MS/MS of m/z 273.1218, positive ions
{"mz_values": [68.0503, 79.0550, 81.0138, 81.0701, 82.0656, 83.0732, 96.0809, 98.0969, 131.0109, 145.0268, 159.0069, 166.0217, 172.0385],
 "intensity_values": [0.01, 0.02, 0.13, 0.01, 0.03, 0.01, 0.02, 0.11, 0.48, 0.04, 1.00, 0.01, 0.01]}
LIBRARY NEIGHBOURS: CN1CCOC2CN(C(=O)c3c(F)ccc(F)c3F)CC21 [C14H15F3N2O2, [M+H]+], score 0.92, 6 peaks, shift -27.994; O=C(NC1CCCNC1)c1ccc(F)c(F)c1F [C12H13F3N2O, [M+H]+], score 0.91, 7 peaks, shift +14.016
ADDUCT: [M+H]+
CANDIDATE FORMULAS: C8H21FN4OS2 (+1.6 ppm), C13H15F3N2O (+3.2 ppm), C15H16N2O3 (-5.8 ppm), C9H22Cl2N4O (-9.3 ppm); 29 CHNOPSFCl formulas within 10 ppm
FORMULA: C13H15F3N2O
FRAGMENTS: 159.0069 C7H2F3O+; 131.0109 C6H2F3+; 98.0969 C6H12N+
SMILES: CC1CCNCC1NC(=O)c1c(F)cc(F)cc1F
INSTRUMENT: Bruker timsTOF Pro 2
COLLISION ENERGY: 60 eV
CCS: 158.1
